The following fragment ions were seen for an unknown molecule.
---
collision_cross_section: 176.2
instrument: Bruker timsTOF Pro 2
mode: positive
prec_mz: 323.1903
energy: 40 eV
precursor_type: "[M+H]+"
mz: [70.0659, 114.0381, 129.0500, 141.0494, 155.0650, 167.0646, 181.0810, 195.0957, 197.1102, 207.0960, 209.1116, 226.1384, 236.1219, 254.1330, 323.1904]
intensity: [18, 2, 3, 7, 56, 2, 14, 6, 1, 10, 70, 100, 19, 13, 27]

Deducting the [M+H]+ adduct from the precursor gives 323.1903 - 1.0073 = 322.1830 Da.
Mass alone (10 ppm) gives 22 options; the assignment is C16H26N4OS, error +0.9 ppm, RDBE 6.
Annotated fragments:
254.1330 C12H20N3OS+, loss of C4H7N
236.1219 C12H18N3S+, loss of C4H9NO
226.1384 C11H20N3S+, loss of C5H7NO
209.1116 C11H17N2S+, loss of C5H10N2O
181.0810 C9H13N2S+, loss of C7H14N2O
155.0650 C7H11N2S+, loss of C9H16N2O
70.0659 C4H8N+, loss of C12H19N3OS; pyrrolinium (proline/pyrrolidine immonium)
Cleaved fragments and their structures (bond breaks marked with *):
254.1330 *C(=O)NCC1CCCN(c2nc(C)c(C)s2)C1
226.1384 *NCC1CCCN(c2nc(C)c(C)s2)C1
209.1116 *CC1CCCN(c2nc(C)c(C)s2)C1
70.0659 *C1CCCN1
Formula C16H26N4OS - structure Cc1nc(N2CCCC(CNC(=O)C3CCCN3)C2)sc1C.
